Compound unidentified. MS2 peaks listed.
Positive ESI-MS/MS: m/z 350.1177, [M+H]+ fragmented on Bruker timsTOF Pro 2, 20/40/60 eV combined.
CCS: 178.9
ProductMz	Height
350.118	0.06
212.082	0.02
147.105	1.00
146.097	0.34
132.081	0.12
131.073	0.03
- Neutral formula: C16H19N3O4S
- Proposed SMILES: CCOC(=O)c1cn[nH]c1S(=O)(=O)N1CCCc2cc(C)ccc21
